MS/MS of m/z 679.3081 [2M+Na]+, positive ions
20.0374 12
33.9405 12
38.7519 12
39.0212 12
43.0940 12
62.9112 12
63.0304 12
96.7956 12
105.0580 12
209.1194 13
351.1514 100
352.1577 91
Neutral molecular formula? C16H22F2N2O3
Structure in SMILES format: CC(NC(=O)N1CCCC(OCCO)C1)c1cccc(F)c1F
Instrument: Bruker timsTOF Pro 2
Energy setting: 20/40/60 eV combined
CCS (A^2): 233.2
